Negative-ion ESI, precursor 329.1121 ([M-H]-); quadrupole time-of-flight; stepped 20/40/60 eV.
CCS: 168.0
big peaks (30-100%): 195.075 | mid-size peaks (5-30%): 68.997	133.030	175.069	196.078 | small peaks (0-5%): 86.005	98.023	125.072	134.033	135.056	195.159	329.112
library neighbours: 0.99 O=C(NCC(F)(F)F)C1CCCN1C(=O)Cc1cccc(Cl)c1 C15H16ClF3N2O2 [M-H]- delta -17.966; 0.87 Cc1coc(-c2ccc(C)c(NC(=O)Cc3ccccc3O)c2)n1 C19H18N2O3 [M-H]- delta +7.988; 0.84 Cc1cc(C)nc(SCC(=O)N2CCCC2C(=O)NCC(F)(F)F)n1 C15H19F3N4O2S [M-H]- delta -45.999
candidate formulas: C15H17F3N2O3 (+0.8 ppm), C20H23ClS (-4.6 ppm), C8H14F4N8O2 (+5.4 ppm), C10H24ClN4O4P (-9.1 ppm); 65 CHNOPSFCl formulas within 10 ppm
formula: C15H17F3N2O3
smiles: O=C(NCC(F)(F)F)C1CCCN1C(=O)Cc1ccccc1O
name: 1-[2-(2-hydroxyphenyl)acetyl]-N-(2,2,2-trifluoroethyl)pyrrolidine-2-carboxamide
